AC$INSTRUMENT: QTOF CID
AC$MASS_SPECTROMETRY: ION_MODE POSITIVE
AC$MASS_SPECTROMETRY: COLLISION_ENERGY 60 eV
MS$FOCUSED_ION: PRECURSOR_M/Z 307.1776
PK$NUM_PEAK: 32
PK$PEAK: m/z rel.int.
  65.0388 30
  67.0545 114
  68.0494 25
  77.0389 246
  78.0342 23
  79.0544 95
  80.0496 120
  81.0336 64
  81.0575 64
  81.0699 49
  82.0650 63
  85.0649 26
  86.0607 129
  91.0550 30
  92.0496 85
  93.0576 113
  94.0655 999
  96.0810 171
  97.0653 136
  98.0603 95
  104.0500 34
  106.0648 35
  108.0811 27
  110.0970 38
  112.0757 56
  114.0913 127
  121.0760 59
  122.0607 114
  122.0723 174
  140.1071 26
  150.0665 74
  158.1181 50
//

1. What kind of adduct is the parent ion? [M+H]+
2. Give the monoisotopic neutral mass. 306.1692
3. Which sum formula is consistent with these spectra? C15H22N4O3
4. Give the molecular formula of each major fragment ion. 122.0723 C6H8N3+; 94.0655 C6H8N+; 77.0389 C6H5+
5. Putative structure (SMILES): O=C(C1CCCc2[nH]nnc21)N1CCOCC1C1CCCO1
